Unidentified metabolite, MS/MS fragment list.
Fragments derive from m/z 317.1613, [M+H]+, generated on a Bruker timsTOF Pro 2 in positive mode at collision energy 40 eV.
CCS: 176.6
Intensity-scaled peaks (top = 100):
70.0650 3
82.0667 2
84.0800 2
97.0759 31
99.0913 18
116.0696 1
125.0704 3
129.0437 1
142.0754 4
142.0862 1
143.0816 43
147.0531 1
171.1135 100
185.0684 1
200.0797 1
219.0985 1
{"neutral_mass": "316.1535", "precursor_ion": "C16H21N4O3+", "fragments": "171.1135 C8H15N2O2+, 143.0816 C6H11N2O2+, 97.0759 C5H9N2+", "formula": "C16H20N4O3", "rdbe": "9", "groups": "tertiary amine; carbamate; benzene ring; piperazine; pyrimidine", "smiles": "CCOC(=O)N1CCN(Cc2nc3ccccc3c(=O)[nH]2)CC1"}
